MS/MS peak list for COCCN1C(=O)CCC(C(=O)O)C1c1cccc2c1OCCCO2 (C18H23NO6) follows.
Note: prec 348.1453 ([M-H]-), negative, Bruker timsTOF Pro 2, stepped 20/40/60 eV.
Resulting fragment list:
30-100%: 263.1157 [C14H17NO4-] / 348.1446 [C18H22NO6-]. 5-30%: 161.0605 [C10H9O2-] / 203.1093 [C13H15O2-] / 304.1548 [C17H22NO4-]. 0-5%: 106.0416 [C7H6O-] / 149.0615 [C9H9O2-] / 175.0782 [C11H11O2-] / 231.0845 / 248.0932 [C13H14NO4-] / 290.1432.
